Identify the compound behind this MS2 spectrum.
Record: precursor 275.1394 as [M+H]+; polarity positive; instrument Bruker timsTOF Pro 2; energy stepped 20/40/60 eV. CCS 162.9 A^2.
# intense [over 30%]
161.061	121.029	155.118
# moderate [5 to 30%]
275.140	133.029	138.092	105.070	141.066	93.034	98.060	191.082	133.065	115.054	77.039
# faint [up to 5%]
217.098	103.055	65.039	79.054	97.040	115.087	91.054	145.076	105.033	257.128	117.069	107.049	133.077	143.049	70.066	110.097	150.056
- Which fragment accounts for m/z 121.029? C7H5O2+
- Single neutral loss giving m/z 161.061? C5H10N2O
- Diagnostic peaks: 77.039 = phenyl
- Formula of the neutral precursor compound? C15H18N2O3
- What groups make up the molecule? amide, lactam, benzene ring
- Putative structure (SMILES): C=CCOc1ccccc1C(=O)NCC1CCC(=O)N1
